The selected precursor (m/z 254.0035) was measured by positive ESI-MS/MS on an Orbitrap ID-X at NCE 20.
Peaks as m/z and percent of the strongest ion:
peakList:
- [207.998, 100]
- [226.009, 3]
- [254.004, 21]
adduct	[M+H]+
formula	C11H8ClNO2S
precursor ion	C11H9ClNO2S+
smiles	O=C(O)Cc1csc(-c2cccc(Cl)c2)n1
